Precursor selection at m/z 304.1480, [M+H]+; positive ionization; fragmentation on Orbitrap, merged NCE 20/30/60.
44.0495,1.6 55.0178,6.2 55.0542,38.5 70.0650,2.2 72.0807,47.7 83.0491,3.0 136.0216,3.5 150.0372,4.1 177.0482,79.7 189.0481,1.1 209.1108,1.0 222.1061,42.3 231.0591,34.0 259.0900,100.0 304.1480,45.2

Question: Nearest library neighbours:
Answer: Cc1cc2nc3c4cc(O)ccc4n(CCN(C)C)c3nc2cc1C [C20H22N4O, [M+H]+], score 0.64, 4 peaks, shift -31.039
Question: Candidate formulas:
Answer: C16H21N3OS (+0.6 ppm), C11H24F2NO4P (-1.2 ppm), C15H23ClFNO2 (+1.9 ppm), C13H19F2N3O3 (+4.2 ppm); 14 CHNOPSFCl formulas within 5 ppm
Question: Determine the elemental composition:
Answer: C16H21N3OS
Question: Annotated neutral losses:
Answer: C2H7N (dimethylamine or ethylamine) to 259.0900
Question: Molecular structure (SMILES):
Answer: CN(C)CCN(C(=O)C1CCC1)c1nc2ccccc2s1
